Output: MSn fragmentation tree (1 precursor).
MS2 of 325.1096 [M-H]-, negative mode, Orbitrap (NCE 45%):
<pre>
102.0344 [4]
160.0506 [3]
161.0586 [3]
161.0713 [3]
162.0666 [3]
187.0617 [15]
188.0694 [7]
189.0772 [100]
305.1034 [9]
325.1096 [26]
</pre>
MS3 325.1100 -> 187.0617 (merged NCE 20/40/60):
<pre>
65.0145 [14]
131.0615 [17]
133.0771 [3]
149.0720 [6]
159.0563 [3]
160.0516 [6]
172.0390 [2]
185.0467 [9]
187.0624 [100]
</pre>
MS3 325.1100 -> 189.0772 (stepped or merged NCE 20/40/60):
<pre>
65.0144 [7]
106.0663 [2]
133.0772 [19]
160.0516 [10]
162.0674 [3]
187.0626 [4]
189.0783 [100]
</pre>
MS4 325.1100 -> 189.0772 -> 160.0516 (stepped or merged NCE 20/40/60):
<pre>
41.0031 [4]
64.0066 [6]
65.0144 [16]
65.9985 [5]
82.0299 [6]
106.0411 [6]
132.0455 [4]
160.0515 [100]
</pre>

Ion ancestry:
C17H14FN4O2- -(C8H7FO)-> C9H7N4O-
C17H14FN4O2- -(C8H5FO)-> C9H9N4O- -(CH3N)-> C8H6N3O-
Formula	C17H15FN4O2
Smiles	O=C(Cc1ccccc1F)N1CCc2c(nc3cc[nH]n3c2=O)C1
